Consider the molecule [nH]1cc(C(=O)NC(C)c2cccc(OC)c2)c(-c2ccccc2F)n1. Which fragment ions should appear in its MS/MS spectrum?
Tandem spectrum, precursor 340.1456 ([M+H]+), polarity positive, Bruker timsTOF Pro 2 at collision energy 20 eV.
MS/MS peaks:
135.081,75 (C9H11O+)
189.046,8 (C10H6FN2O+)
206.073,100 (C10H9FN3O+)
340.145,14 (C19H19FN3O2+)
